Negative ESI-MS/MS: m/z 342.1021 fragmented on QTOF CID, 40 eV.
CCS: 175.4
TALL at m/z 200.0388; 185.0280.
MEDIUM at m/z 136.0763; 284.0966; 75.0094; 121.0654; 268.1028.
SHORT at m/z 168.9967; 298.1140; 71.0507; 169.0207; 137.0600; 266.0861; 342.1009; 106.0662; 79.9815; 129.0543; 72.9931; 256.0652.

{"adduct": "[M-H]-", "formula": "C15H21NO6S", "name": "2-({1-[3-(methoxymethyl)benzenesulfonyl]piperidin-4-yl}oxy)acetic acid", "smiles": "COCc1cccc(S(=O)(=O)N2CCC(OCC(=O)O)CC2)c1"}
